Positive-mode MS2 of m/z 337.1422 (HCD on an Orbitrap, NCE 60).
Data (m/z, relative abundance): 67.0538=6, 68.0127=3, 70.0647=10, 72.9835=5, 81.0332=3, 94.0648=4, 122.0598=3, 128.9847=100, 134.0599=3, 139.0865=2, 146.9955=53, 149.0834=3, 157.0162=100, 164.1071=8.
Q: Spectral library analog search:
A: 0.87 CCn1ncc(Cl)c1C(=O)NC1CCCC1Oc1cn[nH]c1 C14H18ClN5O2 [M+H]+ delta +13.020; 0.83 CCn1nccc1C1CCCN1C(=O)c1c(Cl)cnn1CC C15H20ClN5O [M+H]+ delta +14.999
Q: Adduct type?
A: [M+H]+
Q: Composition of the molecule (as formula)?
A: C16H21ClN4O2
Q: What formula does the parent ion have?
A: C16H22ClN4O2+
Q: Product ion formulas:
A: 164.1071 C10H14NO+; 157.0162 C6H6ClN2O+; 134.0599 C8H8NO+; 128.9847 C4H2ClN2O+; 122.0598 C7H8NO+; 94.0648 C6H8N+; 70.0647 C4H8N+
Q: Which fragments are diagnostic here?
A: 70.0647 = pyrrolinium (proline/pyrrolidine immonium)
Q: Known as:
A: 5-[1-(4-CHLORO-1-ETHYL-1H-PYRAZOLE-5-CARBONYL)PYRROLIDIN-2-YL]-3-(PROPAN-2-YL)-1,2-OXAZOLE
Q: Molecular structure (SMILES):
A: CCn1ncc(Cl)c1C(=O)N1CCCC1c1cc(C(C)C)no1
